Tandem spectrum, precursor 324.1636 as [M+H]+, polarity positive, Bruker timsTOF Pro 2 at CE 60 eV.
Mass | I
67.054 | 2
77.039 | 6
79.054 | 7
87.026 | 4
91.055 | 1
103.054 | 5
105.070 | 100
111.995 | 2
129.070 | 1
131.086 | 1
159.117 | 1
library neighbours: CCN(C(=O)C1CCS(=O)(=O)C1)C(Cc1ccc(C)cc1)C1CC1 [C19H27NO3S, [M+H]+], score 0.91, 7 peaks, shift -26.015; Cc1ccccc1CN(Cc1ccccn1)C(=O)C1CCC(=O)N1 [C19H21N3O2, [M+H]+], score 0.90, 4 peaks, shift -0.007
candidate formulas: C7H21ClF3N9 (+0.8 ppm), C17H25NO3S (+2.5 ppm), C14H24ClF2N3O (-3.9 ppm), C16H28Cl2FN (-6.1 ppm), C12H23F2N5OS (-8.7 ppm); 26 CHNOPSFCl formulas within 10 ppm
formula: C17H25NO3S
diagnostic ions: 77.039 = phenyl
groups: amide, sulfone, benzene ring
smiles: Cc1cccc(C2(C(=O)NCCCS(C)(=O)=O)CCCC2)c1
